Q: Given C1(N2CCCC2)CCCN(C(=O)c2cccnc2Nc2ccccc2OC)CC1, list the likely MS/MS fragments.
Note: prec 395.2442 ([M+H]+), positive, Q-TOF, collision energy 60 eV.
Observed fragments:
strong (>30%): 184.0640 [C11H8N2O+] 212.0588 [C12H8N2O2+]
medium (5-30%): 227.0819 [C13H11N2O2+]
weak (<5%): 98.0969 [C6H12N+] 155.0612 [C10H7N2+] 156.0689 [C10H8N2+] 183.0557 [C11H7N2O+]
